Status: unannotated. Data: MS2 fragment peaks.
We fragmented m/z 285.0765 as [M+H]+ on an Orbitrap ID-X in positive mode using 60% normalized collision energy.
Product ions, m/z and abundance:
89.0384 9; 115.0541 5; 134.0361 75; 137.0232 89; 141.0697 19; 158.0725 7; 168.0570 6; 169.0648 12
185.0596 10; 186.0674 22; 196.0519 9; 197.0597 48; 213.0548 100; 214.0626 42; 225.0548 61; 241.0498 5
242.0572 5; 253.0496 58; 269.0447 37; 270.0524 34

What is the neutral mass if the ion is [M+H]+? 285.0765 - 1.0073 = 284.0692 Da.
Candidate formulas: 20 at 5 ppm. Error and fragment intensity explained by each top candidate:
C9H12N6O3S +0.2 ppm, 99%
C16H12O5 +2.6 ppm, 100%
C14H14F2O2S +3.4 ppm, 91%
Looks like C16H12O5 is the answer: fragments fit, +2.6 ppm, RDBE 11.
Interpreting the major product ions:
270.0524 C15H10O5+, loss of a methyl radical (CH3)
269.0447 C15H9O5+, loss of CH4
253.0496 C15H9O4+, loss of methanol (CH4O)
225.0548 C14H9O3+, loss of C2H4O2
134.0361 C8H6O2+, loss of C8H7O3
Fragment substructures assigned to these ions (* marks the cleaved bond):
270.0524 *Oc1cc(-c2coc3cc(O)ccc3c2=O)ccc1O
269.0447 *Oc1cc(-c2coc3cc(O)ccc3c2=O)ccc1O
253.0496 *c1cc(-c2coc3cc(O)ccc3c2=O)ccc1O
Classification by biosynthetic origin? Shikimates and Phenylpropanoids > Isoflavonoids
Taxonomic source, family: Fabaceae
Compound: 3'-Methoxydaidzein. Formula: C16H12O5. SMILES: COc1cc(-c2coc3cc(O)ccc3c2=O)ccc1O.
